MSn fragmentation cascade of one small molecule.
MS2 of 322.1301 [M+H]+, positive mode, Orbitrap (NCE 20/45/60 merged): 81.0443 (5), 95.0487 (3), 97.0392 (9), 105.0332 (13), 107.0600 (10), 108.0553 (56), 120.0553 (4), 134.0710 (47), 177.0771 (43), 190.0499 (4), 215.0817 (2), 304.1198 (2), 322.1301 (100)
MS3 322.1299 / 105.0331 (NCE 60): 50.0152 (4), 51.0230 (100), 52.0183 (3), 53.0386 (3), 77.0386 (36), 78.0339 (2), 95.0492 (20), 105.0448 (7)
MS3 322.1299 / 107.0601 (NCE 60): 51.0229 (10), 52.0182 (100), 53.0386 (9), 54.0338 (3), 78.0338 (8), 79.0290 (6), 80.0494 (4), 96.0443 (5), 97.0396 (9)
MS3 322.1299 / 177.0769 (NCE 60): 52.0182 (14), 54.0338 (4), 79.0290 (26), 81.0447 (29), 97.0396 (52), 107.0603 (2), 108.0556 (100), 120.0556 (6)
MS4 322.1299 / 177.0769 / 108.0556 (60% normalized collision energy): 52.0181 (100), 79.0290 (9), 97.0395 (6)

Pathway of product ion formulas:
C17H16N5O2+, minus C11H9N3O2 gives C6H7N2+
C17H16N5O2+, minus C9H7NO gives C8H9N4O+, minus C3H3NO gives C5H6N3+
Q: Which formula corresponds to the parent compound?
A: C17H15N5O2
Q: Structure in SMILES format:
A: c1cccc(-c2cc(C(=O)NC3CN(c4cnccn4)C3)no2)c1
Q: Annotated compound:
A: 5-phenyl-N-[1-(pyrazin-2-yl)azetidin-3-yl]-1,2-oxazole-3-carboxamide
